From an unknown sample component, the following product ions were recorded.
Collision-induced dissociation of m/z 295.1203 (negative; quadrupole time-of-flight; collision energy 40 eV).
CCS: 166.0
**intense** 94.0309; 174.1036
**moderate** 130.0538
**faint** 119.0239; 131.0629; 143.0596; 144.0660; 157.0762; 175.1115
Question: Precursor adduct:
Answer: [M-H]-
Question: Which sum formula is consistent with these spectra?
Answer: C16H16N4O2
Question: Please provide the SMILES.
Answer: O=C(NCCCc1nc2ccccc2[nH]1)c1ccc(O)nc1
